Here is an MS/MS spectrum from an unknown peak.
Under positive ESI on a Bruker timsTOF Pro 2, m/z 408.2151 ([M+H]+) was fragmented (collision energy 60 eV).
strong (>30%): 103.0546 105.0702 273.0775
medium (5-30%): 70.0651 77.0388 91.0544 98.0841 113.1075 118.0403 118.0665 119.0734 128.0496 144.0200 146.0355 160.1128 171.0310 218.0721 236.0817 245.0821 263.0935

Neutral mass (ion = [M+H]+): 408.2151 - 1.0073 = 407.2078 Da.
10 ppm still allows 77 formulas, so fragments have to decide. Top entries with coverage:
C18H26FN7O3 -0.7 ppm, 78%
C21H25N7O2 +2.1 ppm, 87%
C21H33N3OS2 +3.2 ppm, 90%
Rather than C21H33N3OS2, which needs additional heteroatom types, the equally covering C21H25N7O2 is selected (+2.1 ppm, RDBE 13).
The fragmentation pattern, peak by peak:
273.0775 C16H9N4O+, loss of C5H17N3O
171.0310 C8H3N4O+, loss of C13H23N3O
144.0200 C7H2N3O+, loss of C14H24N4O
105.0702 C8H9+, loss of C13H17N7O2
103.0546 C8H7+, loss of C13H19N7O2
Output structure CN1CCN(CC(NC(=O)c2ccnc3c(C(N)=O)cnn23)c2ccccc2)CC1, formula C21H25N7O2.
